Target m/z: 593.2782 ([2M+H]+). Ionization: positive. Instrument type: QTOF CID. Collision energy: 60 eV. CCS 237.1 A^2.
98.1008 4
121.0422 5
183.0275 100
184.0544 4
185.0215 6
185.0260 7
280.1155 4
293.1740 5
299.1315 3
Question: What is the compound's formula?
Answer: C15H21FN2OS
Question: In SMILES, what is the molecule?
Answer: CSCc1cc(C(=O)N2CCC(N)CC2C)ccc1F
